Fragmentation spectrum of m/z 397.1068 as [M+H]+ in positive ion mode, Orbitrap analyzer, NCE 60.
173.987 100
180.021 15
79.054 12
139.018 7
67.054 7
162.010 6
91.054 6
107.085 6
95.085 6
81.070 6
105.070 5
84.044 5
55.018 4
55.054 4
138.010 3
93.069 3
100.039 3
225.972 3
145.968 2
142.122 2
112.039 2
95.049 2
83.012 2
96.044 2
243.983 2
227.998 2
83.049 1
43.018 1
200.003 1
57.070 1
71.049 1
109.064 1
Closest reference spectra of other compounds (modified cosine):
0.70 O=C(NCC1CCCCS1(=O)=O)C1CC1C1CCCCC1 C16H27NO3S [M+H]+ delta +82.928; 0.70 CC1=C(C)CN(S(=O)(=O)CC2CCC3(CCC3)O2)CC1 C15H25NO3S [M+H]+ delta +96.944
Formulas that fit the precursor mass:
C14H20F3N4O2PS (-0.4 ppm), C26H17FOS (+2.8 ppm), C19H22Cl2N2O3 (-3.1 ppm); 102 CHNOPSFCl formulas within 5 ppm
Formula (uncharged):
C19H22Cl2N2O3
Major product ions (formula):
180.021 C9H7ClNO+; 173.987 C7H6Cl2N+; 79.054 C6H7+
Annotated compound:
1-(3,5-dichlorophenyl)-4-[3-(oxan-4-yl)azetidine-1-carbonyl]pyrrolidin-2-one
Give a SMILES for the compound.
O=C(C1CC(=O)N(c2cc(Cl)cc(Cl)c2)C1)N1CC(C2CCOCC2)C1
